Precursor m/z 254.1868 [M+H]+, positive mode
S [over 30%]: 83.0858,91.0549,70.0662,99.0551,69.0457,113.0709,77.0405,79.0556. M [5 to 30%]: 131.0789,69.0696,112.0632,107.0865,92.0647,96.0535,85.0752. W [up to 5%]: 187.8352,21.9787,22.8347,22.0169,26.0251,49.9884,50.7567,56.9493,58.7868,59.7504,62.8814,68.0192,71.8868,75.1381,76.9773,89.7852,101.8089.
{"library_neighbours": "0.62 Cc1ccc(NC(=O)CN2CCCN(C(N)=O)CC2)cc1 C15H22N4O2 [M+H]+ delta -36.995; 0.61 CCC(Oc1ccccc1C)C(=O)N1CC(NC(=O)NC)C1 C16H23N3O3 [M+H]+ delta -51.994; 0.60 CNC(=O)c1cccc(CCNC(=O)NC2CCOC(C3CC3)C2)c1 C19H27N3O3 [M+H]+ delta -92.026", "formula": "C13H23N3O2", "fragments": "113.0709 C5H9N2O+, 112.0632 C5H8N2O+, 99.0551 C4H7N2O+, 91.0549 C7H7+, 83.0858 C6H11+, 70.0662 C4H8N+, 69.0696 C5H9+, 69.0457 C3H5N2+", "rdbe": "4", "groups": "amide, urea", "smiles": "CNC(=O)NC1CN(C(=O)CC(C)(C)C2CC2)C1", "instrument": "Bruker timsTOF Pro 2", "collision_energy": "60 eV", "ccs": "162.2"}
